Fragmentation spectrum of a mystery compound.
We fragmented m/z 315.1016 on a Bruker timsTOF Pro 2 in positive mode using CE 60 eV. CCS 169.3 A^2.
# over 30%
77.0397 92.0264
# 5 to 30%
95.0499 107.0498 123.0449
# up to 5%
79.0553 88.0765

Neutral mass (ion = [M+H]+): 315.1016 - 1.0073 = 314.0943 Da.
Mass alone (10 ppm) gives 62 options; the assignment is C13H18N2O5S, error +2.2 ppm, RDBE 6.
Top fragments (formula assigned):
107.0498 C7H7O+, loss of C6H12N2O4S
95.0499 C6H7O+, loss of C7H12N2O4S
92.0264 C6H4O+, loss of C7H15N2O4S
79.0553 C6H7+, loss of C7H12N2O5S
77.0397 C6H5+, loss of C7H14N2O5S; phenyl
Possible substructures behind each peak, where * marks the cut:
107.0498 *c1ccc(OC)cc1
95.0499 *Oc1ccc(*)cc1
92.0264 *Oc1ccc(*)cc1
79.0553 *c1ccc(*)cc1
The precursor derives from 1-(4-methoxybenzenesulfonyl)-3-(2-methoxyethyl)imidazolidin-4-one (C13H18N2O5S), SMILES COCCN1CN(S(=O)(=O)c2ccc(OC)cc2)CC1=O.
